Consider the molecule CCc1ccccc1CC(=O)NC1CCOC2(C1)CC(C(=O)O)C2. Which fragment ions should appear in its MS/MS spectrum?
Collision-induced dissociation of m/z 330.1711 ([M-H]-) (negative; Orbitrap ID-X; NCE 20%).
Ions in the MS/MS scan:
**intense, above 30% of base peak** 330.1704 [C19H24NO4-]
**moderate, 5-30%** 210.0764 [C10H12NO4-]; 184.0970 [C9H14NO3-]
**faint, below 5%** 41.9981 [CNO-]; 256.1701 [C17H22NO-]
